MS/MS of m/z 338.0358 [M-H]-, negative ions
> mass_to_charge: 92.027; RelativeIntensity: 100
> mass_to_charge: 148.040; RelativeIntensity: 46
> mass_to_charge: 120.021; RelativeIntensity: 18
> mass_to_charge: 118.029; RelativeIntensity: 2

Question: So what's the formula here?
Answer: C16H15Cl2NO3
Question: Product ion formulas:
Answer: 148.040 C8H6NO2-
Question: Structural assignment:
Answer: O=C(NCCO)c1ccc(OCc2ccc(Cl)c(Cl)c2)cc1
Question: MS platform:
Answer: Bruker timsTOF Pro 2
Question: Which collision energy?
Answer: 60 eV
Question: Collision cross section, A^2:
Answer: 188.7
